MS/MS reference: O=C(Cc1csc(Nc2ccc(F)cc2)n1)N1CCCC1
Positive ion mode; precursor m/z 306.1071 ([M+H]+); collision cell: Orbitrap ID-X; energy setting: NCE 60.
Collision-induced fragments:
207.0386 (999, C10H8FN2S+), 72.0806 (819, C4H10N+), 55.0542 (158, C4H7+), 98.0598 (107, C5H8NO+), 163.0664 (80), 167.0072 (55), 174.0587 (46), 70.9948 (30), 235.0335 (30, C11H8FN2OS+), 180.0276 (29), 168.0151 (23)
